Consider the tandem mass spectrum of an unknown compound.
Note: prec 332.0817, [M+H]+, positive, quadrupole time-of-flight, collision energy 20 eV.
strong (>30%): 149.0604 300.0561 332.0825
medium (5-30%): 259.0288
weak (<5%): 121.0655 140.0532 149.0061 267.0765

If [M+H]+ is correct, the neutral compound is 332.0817 - 1.0073 = 331.0744 Da.
The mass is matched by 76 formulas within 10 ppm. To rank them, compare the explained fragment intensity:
C14H13N5O3S +1.6 ppm, 100%
C13H15ClFN3O4 +2.8 ppm, 100%
C12H15FN3O5P +3.3 ppm, 100%
C9H14ClN9OS +4.1 ppm, 100%
C11H11F2N5O5 +4.8 ppm, 100%
On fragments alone C14H13N5O3S and C11H11F2N5O5 are a draw. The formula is C14H13N5O3S (+1.6 ppm, RDBE 11).
Interpreting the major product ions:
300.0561 C13H10N5O2S+, loss of methanol (CH4O)
149.0604 C9H9O2+, loss of C5H5N5OS
121.0655 C8H9O+, loss of C6H5N5O2S
Product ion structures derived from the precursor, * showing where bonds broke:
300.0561 *C(=O)c1ccc(CSc2nnc3nc(O)c(C)nn23)cc1
149.0604 *Cc1ccc(C(=O)OC)cc1
121.0655 *Cc1ccc(C(*)=O)cc1
Everything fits COC(=O)c1ccc(CSc2nnc3nc(O)c(C)nn23)cc1, a C14H13N5O3S molecule.
